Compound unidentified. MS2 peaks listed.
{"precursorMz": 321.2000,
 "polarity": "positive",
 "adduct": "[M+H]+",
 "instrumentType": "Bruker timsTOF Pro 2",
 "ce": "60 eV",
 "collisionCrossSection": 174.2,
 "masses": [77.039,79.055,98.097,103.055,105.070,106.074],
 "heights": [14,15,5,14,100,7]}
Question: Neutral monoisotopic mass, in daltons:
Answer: 320.1922
Question: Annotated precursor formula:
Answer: C18H29N2OS+
Question: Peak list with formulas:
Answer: 105.070 C8H9+; 103.055 C8H7+; 98.097 C6H12N+; 79.055 C6H7+; 77.039 C6H5+
Question: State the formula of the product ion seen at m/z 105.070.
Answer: C8H9+
Question: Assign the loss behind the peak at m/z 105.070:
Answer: C10H20N2OS
Question: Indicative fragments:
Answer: 77.039 = phenyl
Question: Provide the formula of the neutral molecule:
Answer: C18H28N2OS
Question: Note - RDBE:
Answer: 6
Question: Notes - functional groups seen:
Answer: amide; tertiary amine; thioether; benzene ring; piperidine
Question: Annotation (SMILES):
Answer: N1(CCCNC(=O)CSCc2ccc(C)cc2)CCCCC1
